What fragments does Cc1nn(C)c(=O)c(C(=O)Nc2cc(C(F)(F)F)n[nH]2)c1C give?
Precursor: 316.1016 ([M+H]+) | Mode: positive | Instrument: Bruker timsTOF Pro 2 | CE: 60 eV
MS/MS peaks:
80.0500	795
81.0336	38
92.0496	152
93.0342	21
93.0448	21	C5H5N2+
94.0415	21
96.0448	27
108.0448	830	C6H6NO+
109.0768	92
135.0560	24
136.0398	999	C7H6NO2+
137.0716	573
165.0663	277	C8H9N2O2+
269.0629	38
CCS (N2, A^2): 164.9
